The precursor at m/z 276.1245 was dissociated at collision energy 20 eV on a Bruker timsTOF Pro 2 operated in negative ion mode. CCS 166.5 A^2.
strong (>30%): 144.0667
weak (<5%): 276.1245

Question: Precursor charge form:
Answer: [M-H]-
Question: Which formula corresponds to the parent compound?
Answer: C15H19NO4
Question: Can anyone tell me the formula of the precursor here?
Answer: C15H18NO4-
Question: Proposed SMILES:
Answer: Cc1ccccc1CC(=O)N1CC(C)OC(C(=O)O)C1
